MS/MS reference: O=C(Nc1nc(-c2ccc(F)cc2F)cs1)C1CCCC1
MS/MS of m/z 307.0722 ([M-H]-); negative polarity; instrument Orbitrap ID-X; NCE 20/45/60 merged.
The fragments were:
m/z;I;label
137.071;21.1;
190.000;17.8;C9H3FN2S-
191.007;42.8;C9H4FN2S-
211.014;7.9;C9H5F2N2S-
287.065;12.3;C15H12FN2OS-
307.072;100.0;C15H13F2N2OS-
